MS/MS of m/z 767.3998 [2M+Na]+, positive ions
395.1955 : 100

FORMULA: C21H28N2O4
INSTRUMENT: Bruker timsTOF Pro 2
COLLISION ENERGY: 60 eV
CCS: 268.3
